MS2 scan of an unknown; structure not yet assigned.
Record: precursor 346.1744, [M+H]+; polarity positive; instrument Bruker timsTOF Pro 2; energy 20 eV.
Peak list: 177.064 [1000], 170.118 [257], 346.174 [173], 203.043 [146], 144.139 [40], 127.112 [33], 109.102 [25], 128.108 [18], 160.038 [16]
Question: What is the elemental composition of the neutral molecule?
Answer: C16H22F3N3O2
Question: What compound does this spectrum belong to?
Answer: 3-[(2,2-dimethyloxan-4-yl)methyl]-1-{[6-(trifluoromethyl)pyridin-2-yl]methyl}urea
Question: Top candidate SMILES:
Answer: CC1(C)CC(CNC(=O)NCc2cccc(C(F)(F)F)n2)CCO1
